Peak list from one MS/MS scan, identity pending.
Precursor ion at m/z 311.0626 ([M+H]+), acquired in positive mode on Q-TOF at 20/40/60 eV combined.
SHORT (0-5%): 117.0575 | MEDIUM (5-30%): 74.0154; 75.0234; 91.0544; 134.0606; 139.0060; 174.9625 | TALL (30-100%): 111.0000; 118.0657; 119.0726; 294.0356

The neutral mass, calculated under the [M+H]+ assumption, is 311.0626 - 1.0073 = 310.0553 Da.
85 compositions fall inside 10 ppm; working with C14H15ClN2O2S (+3.4 ppm; RDBE 8).
Working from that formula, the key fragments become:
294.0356 C14H13ClNO2S+, loss of ammonia (H3N)
174.9625 C6H4ClO2S+, loss of C8H12N2
119.0726 C8H9N+, loss of C6H7ClNO2S
118.0657 C8H8N+, loss of C6H8ClNO2S
117.0575 C8H7N+, loss of C6H9ClNO2S
111.0000 C6H4Cl+, loss of C8H12N2O2S
91.0544 C7H7+, loss of C7H9ClN2O2S; benzyl/tropylium
75.0234 C6H3+, loss of C8H13ClN2O2S
74.0154 C6H2+, loss of C8H14ClN2O2S
Fragments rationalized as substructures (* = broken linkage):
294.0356 *C(CNS(=O)(=O)c1ccccc1Cl)c1ccccc1
174.9625 *S(=O)(=O)c1ccccc1Cl
119.0726 *CC(N)c1ccccc1
118.0657 *CC(N)c1ccccc1
Hence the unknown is NC(CNS(=O)(=O)c1ccccc1Cl)c1ccccc1, corresponding to C14H15ClN2O2S.
